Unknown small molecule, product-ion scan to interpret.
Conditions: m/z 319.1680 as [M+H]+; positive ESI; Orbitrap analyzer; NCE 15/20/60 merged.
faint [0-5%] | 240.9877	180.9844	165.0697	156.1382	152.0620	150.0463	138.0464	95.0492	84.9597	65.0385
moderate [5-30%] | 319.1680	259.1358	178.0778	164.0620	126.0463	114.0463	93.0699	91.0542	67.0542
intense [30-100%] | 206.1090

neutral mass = 318.1604
precursor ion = C15H20FN6O+
fragments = 206.1090 C11H13FN3+, 178.0778 C9H9FN3+, 164.0620 C8H7FN3+, 126.0463 C5H5FN3+, 114.0463 C4H5FN3+, 93.0699 C7H9+, 91.0542 C7H7+, 67.0542 C5H7+
formula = C15H19FN6O
rdbe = 9
groups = methoxy, aniline nitrogen, piperidine, pyrrolidine, pyrimidine, aryl fluoride
smiles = COCc1cn(C2CC3CCC(C2)N3c2ncc(F)cn2)nn1
